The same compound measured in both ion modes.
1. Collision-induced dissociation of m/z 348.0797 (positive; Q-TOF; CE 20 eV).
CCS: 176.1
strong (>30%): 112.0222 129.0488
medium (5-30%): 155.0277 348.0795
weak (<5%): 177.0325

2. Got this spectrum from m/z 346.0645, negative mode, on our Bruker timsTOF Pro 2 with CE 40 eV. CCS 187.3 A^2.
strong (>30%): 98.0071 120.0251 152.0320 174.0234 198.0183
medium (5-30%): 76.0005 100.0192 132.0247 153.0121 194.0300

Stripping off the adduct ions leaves 347.0724 from 348.0797 as [M+H]+; 347.0718 from 346.0645 as [M-H]-.
1. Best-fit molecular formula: C14H13F4N3OS
2. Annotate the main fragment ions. from the [M+H]+ precursor, 155.0277 C6H7N2OS+
3. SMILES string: c1sc(CNC(=O)NC(c2ccc(F)cc2)C(F)(F)F)nc1C
4. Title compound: 3-[(4-methyl-1,3-thiazol-2-yl)methyl]-1-[(1S)-2,2,2-trifluoro-1-(4-fluorophenyl)ethyl]urea
